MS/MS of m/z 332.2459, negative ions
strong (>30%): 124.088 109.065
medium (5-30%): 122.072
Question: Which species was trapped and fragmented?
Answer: [M-H]-
Question: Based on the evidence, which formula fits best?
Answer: C18H31N5O
Question: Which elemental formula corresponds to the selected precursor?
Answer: C18H30N5O-
Question: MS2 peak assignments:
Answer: 124.088 C6H10N3-, 122.072 C6H8N3-
Question: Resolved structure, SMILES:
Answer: O=C(Nc1cc(CC)nn1C)NC1CCN(CC2CCCC2)CC1
Question: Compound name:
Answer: 1-[1-(cyclopentylmethyl)piperidin-4-yl]-3-(3-ethyl-1-methyl-1H-pyrazol-5-yl)urea
Question: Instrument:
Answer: Bruker timsTOF Pro 2
Question: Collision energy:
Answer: 40 eV
Question: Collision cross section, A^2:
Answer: 202.8
